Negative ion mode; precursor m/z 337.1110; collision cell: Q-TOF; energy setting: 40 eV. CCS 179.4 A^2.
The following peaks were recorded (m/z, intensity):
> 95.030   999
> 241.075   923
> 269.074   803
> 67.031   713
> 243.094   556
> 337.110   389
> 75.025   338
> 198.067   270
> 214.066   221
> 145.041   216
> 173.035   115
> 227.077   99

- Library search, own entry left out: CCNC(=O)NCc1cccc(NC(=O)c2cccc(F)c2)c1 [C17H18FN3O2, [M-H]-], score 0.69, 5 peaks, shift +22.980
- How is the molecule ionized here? [M-H]-
- Theoretical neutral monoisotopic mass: 338.1179
- Which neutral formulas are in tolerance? C11H20F5N2O2P (+0.1 ppm), C18H15FN4O2 (+1.1 ppm), C13H18N6O3S (+6.4 ppm); 72 CHNOPSFCl formulas within 10 ppm
- MolecularFormula: C18H15FN4O2
- What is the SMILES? C(=O)(Nc1cccc(CNC(=O)c2cn[nH]c2)c1)c1cccc(F)c1
